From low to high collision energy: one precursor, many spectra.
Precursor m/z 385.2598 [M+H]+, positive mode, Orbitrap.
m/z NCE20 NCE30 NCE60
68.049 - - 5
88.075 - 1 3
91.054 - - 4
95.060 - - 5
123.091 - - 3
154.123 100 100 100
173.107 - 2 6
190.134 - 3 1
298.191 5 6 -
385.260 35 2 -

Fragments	154.123 C9H16NO+
Formula	C22H32N4O2
Smiles	Cn1nccc1C1=CC2CCC(C1)N2C(=O)CC1(N2CCOCC2)CCCC1
